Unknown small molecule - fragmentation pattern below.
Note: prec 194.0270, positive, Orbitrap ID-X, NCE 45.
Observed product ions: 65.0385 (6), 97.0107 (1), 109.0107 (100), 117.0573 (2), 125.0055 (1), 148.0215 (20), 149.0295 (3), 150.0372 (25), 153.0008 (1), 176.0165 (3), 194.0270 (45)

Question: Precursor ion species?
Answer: [M+H]+
Question: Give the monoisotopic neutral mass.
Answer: 193.0197
Question: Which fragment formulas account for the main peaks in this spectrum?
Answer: 176.0165 C9H6NOS+; 150.0372 C8H8NS+; 148.0215 C8H6NS+
Question: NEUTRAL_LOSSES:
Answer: H2O (water) to 176.0165, CO2 (carbon dioxide) to 150.0372, CH2O2 (formic acid (or H2O + CO)) to 148.0215
Question: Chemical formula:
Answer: C9H7NO2S
Question: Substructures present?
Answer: carboxylic acid, benzene ring, thiazole
Question: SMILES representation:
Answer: OC(=O)c1ccc2nc(C)sc2c1
